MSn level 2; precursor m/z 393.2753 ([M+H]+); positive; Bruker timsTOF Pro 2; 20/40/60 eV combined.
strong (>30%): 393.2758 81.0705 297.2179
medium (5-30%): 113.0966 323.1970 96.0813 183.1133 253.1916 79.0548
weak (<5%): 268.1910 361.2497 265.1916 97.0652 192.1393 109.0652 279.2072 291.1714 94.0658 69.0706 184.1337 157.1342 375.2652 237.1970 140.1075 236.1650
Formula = C22H36N2O4
Smiles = COC(C(=O)N1CCOC2(CCN(C(=O)C(C)C3CC3)CC2)C1)C1CCCC1
Name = 1-[4-(2-cyclopentyl-2-methoxyacetyl)-1-oxa-4,9-diazaspiro[5.5]undecan-9-yl]-2-cyclopropylpropan-1-one
